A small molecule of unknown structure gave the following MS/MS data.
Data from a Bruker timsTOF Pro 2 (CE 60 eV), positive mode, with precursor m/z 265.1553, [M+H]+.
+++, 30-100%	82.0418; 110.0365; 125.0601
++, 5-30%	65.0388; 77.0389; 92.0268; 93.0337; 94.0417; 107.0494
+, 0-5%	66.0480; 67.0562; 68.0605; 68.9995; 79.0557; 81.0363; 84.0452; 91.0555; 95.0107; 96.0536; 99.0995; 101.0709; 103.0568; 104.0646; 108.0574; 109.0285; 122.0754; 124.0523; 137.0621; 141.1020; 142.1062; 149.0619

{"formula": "C14H20N2O3", "smiles": "COc1cccc(OC(C)CNC(=O)NC2CC2)c1"}
